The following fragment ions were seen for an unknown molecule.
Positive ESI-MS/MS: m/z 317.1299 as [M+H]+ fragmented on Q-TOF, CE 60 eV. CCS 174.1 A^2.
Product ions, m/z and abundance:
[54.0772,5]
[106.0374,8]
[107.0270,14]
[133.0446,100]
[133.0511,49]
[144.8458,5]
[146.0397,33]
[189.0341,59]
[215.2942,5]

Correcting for [M+H]+, the parent compound comes out at 317.1299 - 1.0073 = 316.1226 Da.
Mass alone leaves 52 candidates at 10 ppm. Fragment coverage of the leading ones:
C11H25ClN2O4S +0.8 ppm, 95%
C17H17FN2O3 +1.0 ppm, 95%
C10H25N2O5PS +1.4 ppm, 95%
C10H14F2N8O2 +5.8 ppm, 95%
C12H20N4O4S +6.6 ppm, 95%
No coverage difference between C17H17FN2O3 and C10H14F2N8O2 was observed; formula = C17H17FN2O3 (+1.0 ppm, RDBE 10).
Fragment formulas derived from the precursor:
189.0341 C11H6FO2+, loss of C6H12N2O
133.0511 C8H7NO+, loss of C9H11FNO2
133.0446 C9H6F+, loss of C8H12N2O3
Cleaved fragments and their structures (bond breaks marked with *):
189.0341 *C(=O)c1ccc(-c2ccc(F)cc2)o1
Confirmed: CC1C(=O)NCCCN1C(=O)c1ccc(-c2ccc(F)cc2)o1 (C17H17FN2O3).
